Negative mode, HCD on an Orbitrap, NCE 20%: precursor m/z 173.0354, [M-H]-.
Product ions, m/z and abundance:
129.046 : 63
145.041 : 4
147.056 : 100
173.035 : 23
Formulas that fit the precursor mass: C9H6N2O2 (-1.4 ppm), C6H10ClF3 (+2.1 ppm), C4H7ClN6 (+3.5 ppm). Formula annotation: C9H6N2O2. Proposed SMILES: O=C(O)c1ccc2nccnc2c1. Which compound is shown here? Quinoxaline-6-carboxylic acid.
